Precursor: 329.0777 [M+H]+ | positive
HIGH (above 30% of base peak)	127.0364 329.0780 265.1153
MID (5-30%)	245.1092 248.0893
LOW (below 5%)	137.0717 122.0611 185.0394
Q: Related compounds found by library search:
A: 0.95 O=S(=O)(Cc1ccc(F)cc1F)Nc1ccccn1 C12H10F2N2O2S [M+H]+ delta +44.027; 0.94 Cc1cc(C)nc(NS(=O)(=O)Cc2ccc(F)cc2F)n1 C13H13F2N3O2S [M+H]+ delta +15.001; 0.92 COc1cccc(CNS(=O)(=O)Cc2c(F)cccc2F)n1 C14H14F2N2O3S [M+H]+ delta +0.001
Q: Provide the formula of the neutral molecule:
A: C14H14F2N2O3S
Q: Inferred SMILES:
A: COc1cccc(CNS(=O)(=O)Cc2ccc(F)cc2F)n1
Q: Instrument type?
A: Bruker timsTOF Pro 2
Q: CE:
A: 20 eV
Q: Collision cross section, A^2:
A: 168.5
